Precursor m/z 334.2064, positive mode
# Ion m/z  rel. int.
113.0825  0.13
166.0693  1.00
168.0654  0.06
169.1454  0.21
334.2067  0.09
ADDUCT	[M+H]+
FORMULA	C17H27N5S
FRAGMENTS	169.1454 C8H17N4+, 166.0693 C9H12NS+, 113.0825 C4H9N4+
GROUPS	tertiary amine; thiazole
SMILES	CN(Cc1ncnn1C(C)(C)C)C1CCCc2nc(CC)sc21
INSTRUMENT	Bruker timsTOF Pro 2
COLLISION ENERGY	20 eV
CCS	177.8
